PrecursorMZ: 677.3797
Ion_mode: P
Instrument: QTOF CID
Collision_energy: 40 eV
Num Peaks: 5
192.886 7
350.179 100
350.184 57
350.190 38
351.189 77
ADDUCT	[2M+Na]+
FORMULA	C19H25N3O2
